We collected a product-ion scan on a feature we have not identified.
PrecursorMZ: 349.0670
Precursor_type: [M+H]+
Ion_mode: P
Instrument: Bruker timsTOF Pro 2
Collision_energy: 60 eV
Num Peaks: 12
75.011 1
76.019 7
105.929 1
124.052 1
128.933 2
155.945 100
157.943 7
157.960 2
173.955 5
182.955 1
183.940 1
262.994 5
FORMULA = C15H17BrN4O
SMILES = Cc1cc(NC(=O)c2ncccc2Br)nn1C(C)C1CC1
